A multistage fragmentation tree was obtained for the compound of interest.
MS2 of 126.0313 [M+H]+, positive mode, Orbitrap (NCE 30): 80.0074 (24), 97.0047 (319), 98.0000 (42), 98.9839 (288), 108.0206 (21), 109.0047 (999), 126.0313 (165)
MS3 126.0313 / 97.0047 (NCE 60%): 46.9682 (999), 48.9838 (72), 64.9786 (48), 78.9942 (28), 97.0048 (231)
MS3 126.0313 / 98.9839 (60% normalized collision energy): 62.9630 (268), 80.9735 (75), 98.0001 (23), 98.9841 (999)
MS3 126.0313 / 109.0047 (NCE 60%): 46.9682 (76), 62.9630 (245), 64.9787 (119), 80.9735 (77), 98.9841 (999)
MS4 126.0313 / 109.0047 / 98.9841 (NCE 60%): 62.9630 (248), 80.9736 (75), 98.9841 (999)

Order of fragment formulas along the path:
C2H9NO3P+, minus CH3N gives CH6O3P+
C2H9NO3P+, minus H3N gives C2H6O3P+
1. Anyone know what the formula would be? C2H8NO3P
2. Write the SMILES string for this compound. NCCP(=O)(O)O
3. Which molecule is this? (2-Aminoethyl)phosphonic acid
4. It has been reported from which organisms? Homo sapiens, Euphausia superba
